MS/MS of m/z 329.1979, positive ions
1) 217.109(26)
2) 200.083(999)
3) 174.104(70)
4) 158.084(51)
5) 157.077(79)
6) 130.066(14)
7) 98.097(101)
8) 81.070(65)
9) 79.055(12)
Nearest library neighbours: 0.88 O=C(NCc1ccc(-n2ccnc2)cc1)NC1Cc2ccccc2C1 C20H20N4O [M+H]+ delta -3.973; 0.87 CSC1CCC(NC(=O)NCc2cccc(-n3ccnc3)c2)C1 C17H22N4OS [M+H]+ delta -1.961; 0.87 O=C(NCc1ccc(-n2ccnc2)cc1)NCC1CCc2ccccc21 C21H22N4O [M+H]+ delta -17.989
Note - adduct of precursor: [M+H]+
Chemical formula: C18H24N4O2
Can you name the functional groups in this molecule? methoxy, urea, benzene ring, imidazole
Can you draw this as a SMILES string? COC1CCCCC1NC(=O)NCc1cccc(-n2ccnc2)c1
Name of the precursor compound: 1-{[3-(1H-imidazol-1-yl)phenyl]methyl}-3-(2-methoxycyclohexyl)urea
Which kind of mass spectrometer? Bruker timsTOF Pro 2
Which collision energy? 40 eV
Collision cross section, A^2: 185.2
